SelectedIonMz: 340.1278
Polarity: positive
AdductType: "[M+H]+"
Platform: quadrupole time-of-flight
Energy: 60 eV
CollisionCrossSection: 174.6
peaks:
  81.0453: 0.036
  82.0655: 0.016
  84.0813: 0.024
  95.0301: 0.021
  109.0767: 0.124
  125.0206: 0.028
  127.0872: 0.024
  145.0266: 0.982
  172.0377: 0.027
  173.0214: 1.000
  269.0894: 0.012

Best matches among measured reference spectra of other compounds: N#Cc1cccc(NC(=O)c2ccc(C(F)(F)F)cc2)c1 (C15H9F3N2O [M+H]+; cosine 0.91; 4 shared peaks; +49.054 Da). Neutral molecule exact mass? 339.1195. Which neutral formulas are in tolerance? C9H16F3N9S (+1.1 ppm), C16H16F3N3O2 (+3.1 ppm), C16H19F2N3OS (-3.4 ppm), C12H23Cl2N5O2 (-6.9 ppm), C13H25NO5S2 (+9.2 ppm); 62 CHNOPSFCl formulas within 10 ppm. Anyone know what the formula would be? C16H16F3N3O2. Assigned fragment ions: 145.0266 C7H4F3+, 81.0453 C4H5N2+. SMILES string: Fc1ccc(-c2nc(C3CCCN(C(C)=O)C3)no2)cc1C(F)F. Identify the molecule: 1-(3-{5-[3-(difluoromethyl)-4-fluorophenyl]-1,2,4-oxadiazol-3-yl}piperidin-1-yl)ethan-1-one.
